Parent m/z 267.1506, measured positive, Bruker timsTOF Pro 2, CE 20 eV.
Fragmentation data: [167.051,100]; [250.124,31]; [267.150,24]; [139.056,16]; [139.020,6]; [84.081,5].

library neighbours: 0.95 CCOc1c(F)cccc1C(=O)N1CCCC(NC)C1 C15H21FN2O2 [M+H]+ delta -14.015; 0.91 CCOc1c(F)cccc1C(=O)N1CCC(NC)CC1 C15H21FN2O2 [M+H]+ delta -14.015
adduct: [M+H]+
formula: C14H19FN2O2
fragments: 250.124 C14H17FNO2+, 167.051 C9H8FO2+, 139.056 C8H8FO+
smiles: CCOc1c(F)cccc1C(=O)N1CCCC(N)C1
